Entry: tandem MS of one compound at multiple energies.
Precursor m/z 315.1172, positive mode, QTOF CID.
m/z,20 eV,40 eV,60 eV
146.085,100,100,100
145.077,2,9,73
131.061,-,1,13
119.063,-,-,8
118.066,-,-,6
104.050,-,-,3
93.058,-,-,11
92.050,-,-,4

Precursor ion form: [M+H]+. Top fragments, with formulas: 146.085 C9H10N2+; 145.077 C9H9N2+; 131.061 C8H7N2+. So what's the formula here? C17H18N2O2S. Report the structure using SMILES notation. COCc1ccc(S(=O)Cc2cn3cccc(C)c3n2)cc1. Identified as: 2-{[4-(methoxymethyl)benzenesulfinyl]methyl}-8-methylimidazo[1,2-a]pyridine.
